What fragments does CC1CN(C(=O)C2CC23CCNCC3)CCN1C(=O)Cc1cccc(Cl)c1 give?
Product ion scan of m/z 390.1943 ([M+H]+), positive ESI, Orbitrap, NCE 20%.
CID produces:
(138.091;12) / (195.124;19) / (253.110;19) / (361.166;8) / (390.194;100)
